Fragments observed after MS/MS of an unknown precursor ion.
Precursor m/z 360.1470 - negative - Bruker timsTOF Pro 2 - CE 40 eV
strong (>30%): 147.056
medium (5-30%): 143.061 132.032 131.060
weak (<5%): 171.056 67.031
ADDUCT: [M-H]-
FRAGMENTS: 147.056 C8H7N2O-; 143.061 C9H7N2-; 131.060 C8H7N2-
FORMULA: C20H19N5O2
RDBE: 14
GROUPS: amide, benzene ring, imidazole
SMILES: c1cccc2c1n(CC(=O)NCc1ccccc1-n1ccnc1)c(=O)n2C
